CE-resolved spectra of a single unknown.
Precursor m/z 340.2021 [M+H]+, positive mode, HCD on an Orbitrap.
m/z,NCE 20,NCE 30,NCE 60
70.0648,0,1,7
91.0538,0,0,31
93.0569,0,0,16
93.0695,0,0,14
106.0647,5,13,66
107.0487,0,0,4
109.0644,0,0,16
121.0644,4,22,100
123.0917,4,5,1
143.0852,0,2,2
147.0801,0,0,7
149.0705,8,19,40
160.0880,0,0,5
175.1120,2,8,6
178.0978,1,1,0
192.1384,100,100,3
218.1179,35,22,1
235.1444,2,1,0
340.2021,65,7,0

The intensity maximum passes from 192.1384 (C12H18NO+) at low energy to 121.0644 (C8H9O+) at high energy.
Question: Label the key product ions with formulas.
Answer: 218.1179 C13H16NO2+, 192.1384 C12H18NO+, 149.0705 C8H9N2O+, 121.0644 C8H9O+, 109.0644 C7H9O+, 106.0647 C7H8N+, 93.0695 C7H9+, 93.0569 C6H7N+
Question: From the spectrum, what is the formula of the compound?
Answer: C20H25N3O2
Question: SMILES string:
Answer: COc1ccccc1CC1CCCN1C(=O)NCCc1cccnc1
